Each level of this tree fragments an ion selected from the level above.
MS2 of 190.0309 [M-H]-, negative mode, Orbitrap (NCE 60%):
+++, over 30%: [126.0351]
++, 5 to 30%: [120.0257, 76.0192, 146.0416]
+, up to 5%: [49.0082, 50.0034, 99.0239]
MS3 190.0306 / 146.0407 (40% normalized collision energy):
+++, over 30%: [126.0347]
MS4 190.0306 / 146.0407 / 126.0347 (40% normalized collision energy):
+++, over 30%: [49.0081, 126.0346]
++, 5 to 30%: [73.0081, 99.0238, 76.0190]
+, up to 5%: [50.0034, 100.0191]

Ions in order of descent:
C10H5FNO2-, minus CO2 gives C9H5FN-, minus FH gives C9H4N-
{"formula": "C10H6FNO2", "smiles": "O=C(O)c1cc(F)cc2ccncc12"}
